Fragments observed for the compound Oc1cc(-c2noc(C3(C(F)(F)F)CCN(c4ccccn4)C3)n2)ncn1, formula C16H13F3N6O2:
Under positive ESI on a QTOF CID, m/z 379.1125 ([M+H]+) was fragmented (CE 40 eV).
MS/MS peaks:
109.0263	10
122.0351	17
137.0213	51
175.0671	18
193.0573	6
195.0736	49
213.0642	6
214.0707	5
215.0795	100
243.0745	50
273.0599	22
379.1135	14
Collision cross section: 177.6
